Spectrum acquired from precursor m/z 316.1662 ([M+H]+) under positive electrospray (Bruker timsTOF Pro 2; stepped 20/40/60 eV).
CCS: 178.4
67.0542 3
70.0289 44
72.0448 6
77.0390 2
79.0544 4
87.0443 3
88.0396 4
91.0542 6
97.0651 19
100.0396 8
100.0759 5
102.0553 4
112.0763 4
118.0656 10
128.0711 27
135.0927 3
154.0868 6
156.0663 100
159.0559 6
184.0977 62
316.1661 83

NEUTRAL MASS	315.1583
FORMULA	C17H21N3O3
FRAGMENTS	159.0559 C9H7N2O+; 128.0711 C6H10NO2+; 97.0651 C6H9O+; 72.0448 C3H6NO+; 70.0289 C3H4NO+
SMILES	Cc1ccc(-c2noc(N3CCOC4(CCOCC4)C3)n2)cc1
